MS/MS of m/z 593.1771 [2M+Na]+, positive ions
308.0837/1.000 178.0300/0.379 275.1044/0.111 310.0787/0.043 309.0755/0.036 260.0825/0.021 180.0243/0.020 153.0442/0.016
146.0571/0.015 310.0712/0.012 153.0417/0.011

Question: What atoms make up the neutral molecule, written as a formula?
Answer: C15H15N3OS
Question: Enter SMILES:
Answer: O=C1C(Sc2nncc3ccccc23)CCN1C1CC1
Question: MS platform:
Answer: Bruker timsTOF Pro 2
Question: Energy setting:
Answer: 60 eV
Question: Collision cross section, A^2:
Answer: 236.5
